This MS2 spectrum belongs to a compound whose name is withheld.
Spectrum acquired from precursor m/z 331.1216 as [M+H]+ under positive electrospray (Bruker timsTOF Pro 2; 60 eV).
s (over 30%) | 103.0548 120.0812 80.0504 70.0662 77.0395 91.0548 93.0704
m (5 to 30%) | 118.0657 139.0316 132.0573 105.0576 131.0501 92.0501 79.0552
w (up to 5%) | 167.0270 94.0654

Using [M+H]+, the arithmetic 331.1216 - 1.0073 gives 330.1143 Da for M.
Elemental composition C18H19ClN2O2 (+2.5 ppm, RDBE 10), picked from 69 formulas within 10 ppm.
Fragment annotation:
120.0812 C8H10N+, loss of C10H10ClNO2
103.0548 C8H7+, loss of C10H13ClN2O2
93.0704 C7H9+, loss of C11H11ClN2O2
91.0548 C7H7+, loss of C11H13ClN2O2; benzyl/tropylium
80.0504 C5H6N+, loss of C13H14ClNO2
77.0395 C6H5+, loss of C12H15ClN2O2; phenyl
70.0662 C4H8N+, loss of C14H12ClNO2; pyrrolinium (proline/pyrrolidine immonium)
Which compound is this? 2-[1-(6-chloro-3,4-dihydro-2H-1-benzopyran-3-carbonyl)pyrrolidin-2-yl]-1H-pyrrole, C18H19ClN2O2, SMILES O=C(C1COc2ccc(Cl)cc2C1)N1CCCC1c1ccc[nH]1.
